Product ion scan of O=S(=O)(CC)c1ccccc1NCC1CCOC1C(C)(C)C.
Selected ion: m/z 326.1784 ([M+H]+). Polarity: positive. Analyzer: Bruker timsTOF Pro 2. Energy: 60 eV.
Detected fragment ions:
80.0500 753 C5H6N+
90.0346 209 C6H4N+
91.0420 140 C6H5N+
92.0499 619 C6H6N+
97.0112 281 C5H5S+
104.0501 275 C7H6N+
109.0110 629 C6H5S+
119.0367 693
124.0218 999 C6H6NS+
134.0063 567 C7H4NS+
140.0169 343 C6H6NOS+
152.0170 298 C7H6NOS+
